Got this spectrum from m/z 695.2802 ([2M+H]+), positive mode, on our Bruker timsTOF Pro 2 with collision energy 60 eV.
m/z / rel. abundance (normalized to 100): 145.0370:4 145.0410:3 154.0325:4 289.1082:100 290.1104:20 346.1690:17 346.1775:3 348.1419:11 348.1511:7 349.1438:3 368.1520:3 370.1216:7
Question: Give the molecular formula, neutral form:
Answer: C19H17N5O2
Question: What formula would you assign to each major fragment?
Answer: 289.1082 C17H13N4O+, 145.0410 C8H5N2O+
Question: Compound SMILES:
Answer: CNC(=O)Cn1ccc2ccc(NC(=O)c3cccc4[nH]ncc34)cc21
